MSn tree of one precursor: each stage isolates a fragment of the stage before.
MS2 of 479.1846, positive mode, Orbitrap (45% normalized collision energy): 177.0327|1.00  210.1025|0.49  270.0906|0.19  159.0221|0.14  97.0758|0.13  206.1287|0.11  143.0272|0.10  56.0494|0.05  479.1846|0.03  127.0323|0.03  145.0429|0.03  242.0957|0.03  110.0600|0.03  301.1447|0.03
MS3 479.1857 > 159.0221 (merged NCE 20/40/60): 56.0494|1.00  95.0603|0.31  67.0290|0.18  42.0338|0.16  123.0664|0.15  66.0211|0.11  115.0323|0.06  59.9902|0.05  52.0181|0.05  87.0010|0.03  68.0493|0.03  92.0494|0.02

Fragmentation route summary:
C24H27N6O3S+ -(C19H20N4O)-> C5H7N2O2S+
- Precursor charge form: [M+H]+
- Which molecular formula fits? C24H26N6O3S
- Candidate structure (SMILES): CCn1cnc(S(=O)(=O)N2CCCC(C(=O)Nc3ccc(-c4nc5ccccc5[nH]4)cc3)C2)c1
- Annotated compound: N-[4-(1H-1,3-BENZODIAZOL-2-YL)PHENYL]-1-[(1-ETHYL-1H-IMIDAZOL-4-YL)SULFONYL]PIPERIDINE-3-CARBOXAMIDE
